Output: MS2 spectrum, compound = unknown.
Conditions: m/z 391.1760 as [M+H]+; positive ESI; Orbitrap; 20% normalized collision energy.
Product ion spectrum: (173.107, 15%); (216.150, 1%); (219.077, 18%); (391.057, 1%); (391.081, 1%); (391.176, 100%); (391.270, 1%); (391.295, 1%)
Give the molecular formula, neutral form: C22H22N4O3. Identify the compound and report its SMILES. Cc1nn(CCNC(=O)Cn2c(=O)oc3ccccc32)c(C)c1-c1ccccc1.
